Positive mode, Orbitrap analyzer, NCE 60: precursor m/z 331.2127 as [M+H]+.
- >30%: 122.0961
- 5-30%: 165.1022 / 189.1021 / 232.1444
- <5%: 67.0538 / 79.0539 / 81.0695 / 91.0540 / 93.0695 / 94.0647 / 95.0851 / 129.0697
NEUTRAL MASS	330.2056
PRECURSOR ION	C18H27N4O2+
FRAGMENTS	232.1444 C13H18N3O+, 189.1021 C11H13N2O+, 165.1022 C9H13N2O+, 122.0961 C8H12N+, 94.0647 C6H8N+
FORMULA	C18H26N4O2
RDBE	8
GROUPS	amide; tertiary amine; pyrrolidine
SMILES	O=C(CN1CC2CCCC2(c2nnc(C3CC3)o2)C1)NCC1CC1
